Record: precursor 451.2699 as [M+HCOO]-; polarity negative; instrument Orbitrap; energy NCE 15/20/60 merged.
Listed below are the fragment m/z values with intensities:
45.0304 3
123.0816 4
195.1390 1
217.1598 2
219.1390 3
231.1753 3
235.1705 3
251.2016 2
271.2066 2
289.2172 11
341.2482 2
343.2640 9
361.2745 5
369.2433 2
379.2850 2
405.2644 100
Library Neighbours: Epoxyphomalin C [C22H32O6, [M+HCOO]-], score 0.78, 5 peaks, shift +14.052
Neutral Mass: 406.2719
Candidate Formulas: C22H40F2O2S (0.0 ppm), C24H38O5 (-0.6 ppm), C19H39ClN4O3 (+1.5 ppm), C17H38N6O3S (-2.2 ppm), C25H39FOS (+2.8 ppm); 15 CHNOPSFCl formulas within 5 ppm
Formula: C24H38O5
Fragments: 405.2644 C24H37O5-, 361.2745 C23H37O3-, 343.2640 C23H35O2-, 289.2172 C19H29O2-, 123.0816 C8H11O-
Neutral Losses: CH2O2 (formic acid from the adduct) to 405.2644
Class: Lipids and lipid-like molecules > Steroids and steroid derivatives
Smiles: CC(CCC(=O)O)C1CCC2C3C(=O)CC4CC(O)CCC4(C)C3CC(O)C12C
Name: 3alpha,12alpha-Dihydroxy-7-ketocholanic acid
